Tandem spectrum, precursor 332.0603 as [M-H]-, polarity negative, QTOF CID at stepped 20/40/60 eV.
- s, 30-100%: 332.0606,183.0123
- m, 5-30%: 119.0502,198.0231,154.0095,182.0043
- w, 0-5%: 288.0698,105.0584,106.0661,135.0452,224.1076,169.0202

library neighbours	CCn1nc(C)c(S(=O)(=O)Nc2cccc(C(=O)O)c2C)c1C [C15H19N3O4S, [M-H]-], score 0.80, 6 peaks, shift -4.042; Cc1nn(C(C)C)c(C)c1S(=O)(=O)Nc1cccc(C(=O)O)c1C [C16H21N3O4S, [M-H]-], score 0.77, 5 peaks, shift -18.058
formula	C16H15NO5S
fragments	198.0231 C8H8NO3S-; 183.0123 C8H7O3S-; 182.0043 C8H6O3S-; 154.0095 C7H6O2S-; 119.0502 C8H7O-
rdbe	10
groups	carboxylic acid; aniline nitrogen; sulfonamide; benzene ring
smiles	Cc1c(NS(=O)(=O)c2ccc3c(c2)COC3)cccc1C(=O)O
